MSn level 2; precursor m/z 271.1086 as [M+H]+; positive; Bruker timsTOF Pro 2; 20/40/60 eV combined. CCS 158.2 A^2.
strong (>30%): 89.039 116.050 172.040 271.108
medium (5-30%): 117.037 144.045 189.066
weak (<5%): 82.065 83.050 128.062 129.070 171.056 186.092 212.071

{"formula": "C15H14N2O3", "fragments": "212.071 C13H10NO2+; 189.066 C10H9N2O2+; 172.040 C10H6NO2+; 144.045 C9H6NO+; 116.050 C8H6N+; 83.050 C5H7O+", "smiles": "O=C(c1ocnc1-c1ccccc1)N1C2COCC1C2"}
